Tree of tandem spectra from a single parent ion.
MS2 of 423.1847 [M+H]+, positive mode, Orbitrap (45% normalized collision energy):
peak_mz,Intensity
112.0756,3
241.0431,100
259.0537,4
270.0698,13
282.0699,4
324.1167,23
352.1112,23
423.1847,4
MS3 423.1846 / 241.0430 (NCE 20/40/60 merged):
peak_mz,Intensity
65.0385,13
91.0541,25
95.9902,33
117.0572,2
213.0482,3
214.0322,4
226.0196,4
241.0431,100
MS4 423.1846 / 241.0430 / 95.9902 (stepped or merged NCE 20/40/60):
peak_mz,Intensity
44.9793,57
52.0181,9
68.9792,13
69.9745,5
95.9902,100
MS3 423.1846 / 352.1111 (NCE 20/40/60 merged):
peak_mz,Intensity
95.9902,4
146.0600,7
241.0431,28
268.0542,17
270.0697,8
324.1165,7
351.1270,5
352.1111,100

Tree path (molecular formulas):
C23H27N4O2S+, minus C10H18N2O gives C13H9N2OS+
C23H27N4O2S+, minus C4H9N gives C19H18N3O2S+
- Deduce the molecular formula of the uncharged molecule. C23H26N4O2S
- Deduced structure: c1(=O)c2sccc2nc(N2CCC(C(=O)NCC3CC3)CC2)n1-c1ccc(C)cc1
- Which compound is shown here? N-(CYCLOPROPYLMETHYL)-1-[3-(4-METHYLPHENYL)-4-OXO-3H,4H-THIENO[3,2-D]PYRIMIDIN-2-YL]PIPERIDINE-4-CARBOXAMIDE
